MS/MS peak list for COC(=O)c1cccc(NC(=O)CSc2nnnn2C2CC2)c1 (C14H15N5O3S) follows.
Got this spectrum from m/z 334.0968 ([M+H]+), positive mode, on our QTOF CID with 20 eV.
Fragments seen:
peaks = [(126.9970,4),(127.0333,6),(164.0174,11),(165.0248,10),(180.0485,7),(182.0278,48),(192.0123,36),(196.0435,9),(204.0228,4),(219.0230,17),(224.0385,11),(259.0541,5),(291.0799,8),(302.0706,100),(320.0817,8),(334.0973,13)]
